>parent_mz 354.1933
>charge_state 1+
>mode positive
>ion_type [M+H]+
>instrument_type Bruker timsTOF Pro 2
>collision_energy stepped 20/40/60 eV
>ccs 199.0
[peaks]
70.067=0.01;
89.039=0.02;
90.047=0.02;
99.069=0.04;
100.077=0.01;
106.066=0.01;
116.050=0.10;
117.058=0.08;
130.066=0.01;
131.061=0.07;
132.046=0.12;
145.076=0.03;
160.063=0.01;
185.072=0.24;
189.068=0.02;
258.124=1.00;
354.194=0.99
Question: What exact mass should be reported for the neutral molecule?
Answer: 353.1852
Question: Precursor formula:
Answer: C19H24N5O2+
Question: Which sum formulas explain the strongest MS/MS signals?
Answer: 258.124 C14H16N3O2+, 185.072 C11H9N2O+, 131.061 C8H7N2+
Question: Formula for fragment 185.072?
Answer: C11H9N2O+
Question: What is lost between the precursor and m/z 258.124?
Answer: C5H8N2
Question: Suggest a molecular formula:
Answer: C19H23N5O2
Question: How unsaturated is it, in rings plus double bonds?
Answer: 11
Question: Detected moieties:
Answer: secondary amine, benzene ring, morpholine, pyrazole
Question: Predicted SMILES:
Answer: C1NCC(c2nc(-c3ccc(Cn4nc(C)cc4C)cc3)no2)OC1C
